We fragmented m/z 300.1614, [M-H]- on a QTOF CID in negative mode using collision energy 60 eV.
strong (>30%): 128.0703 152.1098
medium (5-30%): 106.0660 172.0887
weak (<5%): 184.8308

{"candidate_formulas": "C9H25FN5O3P (+2.6 ppm), C18H23NO3 (+2.9 ppm), C13H21F2N5O (-9.1 ppm); 17 CHNOPSFCl formulas within 10 ppm", "formula": "C18H23NO3", "rdbe": "8", "groups": "carboxylic acid, amide, benzene ring, piperidine", "smiles": "O=C(O)C1CCN(C(=O)CC2CCc3ccccc3C2)CC1"}
